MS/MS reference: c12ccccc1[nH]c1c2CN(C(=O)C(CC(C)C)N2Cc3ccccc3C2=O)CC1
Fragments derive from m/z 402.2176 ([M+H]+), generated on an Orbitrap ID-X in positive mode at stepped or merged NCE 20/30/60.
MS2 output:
Big peaks (> 30 %): 146.0600 156.0807 202.1225 230.1175 | Mid-size peaks (5–30 %): 129.0699 160.0757 247.1441 | Small peaks (≤ 5 %): 128.0620 134.0600 402.2178
